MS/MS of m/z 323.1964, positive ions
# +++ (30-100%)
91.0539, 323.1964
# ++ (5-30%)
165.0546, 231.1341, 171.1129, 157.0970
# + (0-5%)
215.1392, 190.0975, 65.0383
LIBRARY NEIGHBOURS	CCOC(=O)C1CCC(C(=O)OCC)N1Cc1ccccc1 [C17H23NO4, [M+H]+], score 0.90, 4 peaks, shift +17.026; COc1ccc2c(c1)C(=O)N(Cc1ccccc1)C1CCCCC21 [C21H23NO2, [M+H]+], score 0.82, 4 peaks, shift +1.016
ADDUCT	[M+H]+
CANDIDATE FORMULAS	C15H28F2N2OS (+0.3 ppm), C17H26N2O4 (-0.4 ppm), C14H27FN2O5 (-4.0 ppm); 11 CHNOPSFCl formulas within 5 ppm
FORMULA	C17H26N2O4
FRAGMENTS	231.1341 C10H19N2O4+, 171.1129 C8H15N2O2+, 91.0539 C7H7+
NEUTRAL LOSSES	C7H8 (toluene) to 231.1341
SMILES	CCOC(=O)N1CCN(CC(O)COCc2ccccc2)CC1
INSTRUMENT	Orbitrap ID-X
COLLISION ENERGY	stepped or merged NCE 20/30/45/60
